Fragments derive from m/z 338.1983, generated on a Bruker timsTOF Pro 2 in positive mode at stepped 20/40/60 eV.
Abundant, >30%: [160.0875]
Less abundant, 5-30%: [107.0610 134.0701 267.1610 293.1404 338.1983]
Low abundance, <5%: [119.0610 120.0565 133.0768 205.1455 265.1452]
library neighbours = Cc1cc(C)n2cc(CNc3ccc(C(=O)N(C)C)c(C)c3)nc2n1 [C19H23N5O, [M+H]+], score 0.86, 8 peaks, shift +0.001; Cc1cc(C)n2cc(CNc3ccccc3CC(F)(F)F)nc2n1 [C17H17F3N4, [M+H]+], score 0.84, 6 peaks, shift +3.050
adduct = [M+H]+
formula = C19H23N5O
precursor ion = C19H24N5O+
smiles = CCNC(=O)c1ccc(NCc2cn3c(C)cc(C)nc3n2)c(C)c1
